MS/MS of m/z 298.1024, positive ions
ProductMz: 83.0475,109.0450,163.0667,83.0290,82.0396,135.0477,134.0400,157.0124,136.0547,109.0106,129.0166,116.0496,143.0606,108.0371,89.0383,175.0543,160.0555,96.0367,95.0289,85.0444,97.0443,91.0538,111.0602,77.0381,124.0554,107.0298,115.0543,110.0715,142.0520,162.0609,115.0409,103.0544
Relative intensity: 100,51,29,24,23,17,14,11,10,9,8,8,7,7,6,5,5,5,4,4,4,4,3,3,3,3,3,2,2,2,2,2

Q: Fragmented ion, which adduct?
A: [M+H]+
Q: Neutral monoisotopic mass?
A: 297.0947
Q: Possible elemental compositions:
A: C13H16FN3O2S (+1.3 ppm), C18H13F2NO (-4.7 ppm), C12H21ClFNO2S (-4.8 ppm), C8H16F5N3OS (+5.7 ppm); 34 CHNOPSFCl formulas within 10 ppm
Q: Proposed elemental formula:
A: C13H16FN3O2S
Q: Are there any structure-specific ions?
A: 109.0450 = fluorobenzyl
Q: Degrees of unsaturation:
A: 7
Q: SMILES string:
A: Cc1ccc(F)c(S(=O)(=O)Nc2ccnn2C(C)C)c1
Q: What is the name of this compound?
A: 2-fluoro-5-methyl-N-[1-(propan-2-yl)-1H-pyrazol-5-yl]benzene-1-sulfonamide
Q: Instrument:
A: Bruker timsTOF Pro 2
Q: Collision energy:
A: 60 eV
Q: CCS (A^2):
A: 165.3
